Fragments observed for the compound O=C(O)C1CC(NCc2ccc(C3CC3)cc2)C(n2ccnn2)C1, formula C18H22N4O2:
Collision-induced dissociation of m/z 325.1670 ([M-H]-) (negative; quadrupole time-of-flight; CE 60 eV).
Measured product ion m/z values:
<MZ>65.040 68.027 106.065 117.070 133.076</MZ>
<rel>0.06 1.00 0.02 0.26 0.03</rel>
<assignment>"C5H5-" "C2H2N3-" "C7H8N-" "C9H9-" ""</assignment>
Ion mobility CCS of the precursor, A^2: 187.8
